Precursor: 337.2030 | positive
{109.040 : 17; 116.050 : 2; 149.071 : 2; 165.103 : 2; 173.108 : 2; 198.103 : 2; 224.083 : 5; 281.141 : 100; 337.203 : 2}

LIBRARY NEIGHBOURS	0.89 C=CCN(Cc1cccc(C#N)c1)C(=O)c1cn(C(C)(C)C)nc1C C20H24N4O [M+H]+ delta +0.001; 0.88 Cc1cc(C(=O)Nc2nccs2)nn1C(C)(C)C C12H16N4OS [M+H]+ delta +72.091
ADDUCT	[M+H]+
NEUTRAL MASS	336.1950
FORMULA	C20H24N4O
SMILES	C=CCN(Cc1cccc(C#N)c1)C(=O)c1cc(C)n(C(C)(C)C)n1
INSTRUMENT	Bruker timsTOF Pro 2
COLLISION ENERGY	20 eV
CCS	189.1
